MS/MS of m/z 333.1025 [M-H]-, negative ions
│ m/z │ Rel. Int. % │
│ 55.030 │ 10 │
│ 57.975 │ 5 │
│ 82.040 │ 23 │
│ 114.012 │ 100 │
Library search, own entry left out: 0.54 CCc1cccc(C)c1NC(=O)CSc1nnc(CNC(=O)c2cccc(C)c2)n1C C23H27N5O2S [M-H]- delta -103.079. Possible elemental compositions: C15H18N4O3S (-0.6 ppm), C13H20FN2O5P (+1.2 ppm), C23H14N2O (-2.5 ppm), C12H16F2N4O5 (+2.7 ppm), C10H18F4N4O2S (+3.3 ppm); 40 CHNOPSFCl formulas within 5 ppm. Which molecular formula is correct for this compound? C15H18N4O3S. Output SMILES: CC(C)OC(=O)c1cccc(NC(=O)CSc2nncn2C)c1. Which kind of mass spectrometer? Orbitrap ID-X. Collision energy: NCE 60.
